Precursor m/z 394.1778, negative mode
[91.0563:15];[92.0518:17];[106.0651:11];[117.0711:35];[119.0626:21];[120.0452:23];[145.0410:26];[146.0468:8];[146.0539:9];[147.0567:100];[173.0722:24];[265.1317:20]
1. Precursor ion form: [M+HCOO]-
2. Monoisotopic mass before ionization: 349.1790
3. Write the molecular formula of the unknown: C21H23N3O2
4. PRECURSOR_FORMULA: C22H24N3O4-
5. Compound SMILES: C1CC1NC(=O)Nc1cccc(C(=O)N2CC(Cc3ccccc3)C2)c1
6. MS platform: Bruker timsTOF Pro 2
7. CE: 60 eV
8. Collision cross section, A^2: 202.4
